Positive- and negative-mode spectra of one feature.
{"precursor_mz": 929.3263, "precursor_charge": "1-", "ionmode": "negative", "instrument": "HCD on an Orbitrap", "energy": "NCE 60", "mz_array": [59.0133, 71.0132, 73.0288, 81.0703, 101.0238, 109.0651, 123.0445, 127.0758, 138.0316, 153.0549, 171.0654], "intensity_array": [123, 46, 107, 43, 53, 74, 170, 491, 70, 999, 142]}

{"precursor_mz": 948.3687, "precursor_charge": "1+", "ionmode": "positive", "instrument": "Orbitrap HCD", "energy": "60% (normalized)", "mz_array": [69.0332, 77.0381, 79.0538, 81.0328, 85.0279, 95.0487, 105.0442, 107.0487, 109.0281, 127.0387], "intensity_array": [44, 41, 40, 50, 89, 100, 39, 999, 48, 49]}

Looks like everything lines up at 930.3336 from 929.3263 as [M-H]-, 930.3349 from 948.3687 as [M+NH4]+ neutral.
{"formula": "C42H58O23", "fragments": "from the [M-H]- precursor, 171.0654 C8H11O4-; 138.0316 C7H6O3-; 101.0238 C4H5O3-; 73.0288 C3H5O2-; 59.0133 C2H3O2-", "name": "Gymnoside III", "smiles": "CC(=O)OCC1OC(OC(CC(=O)OCc2ccc(OC3OC(CO)C(O)C(O)C3O)cc2)(CC(C)C)C(=O)OCc2ccc(OC3OC(CO)C(O)C(O)C3O)cc2)C(O)C(O)C1O"}
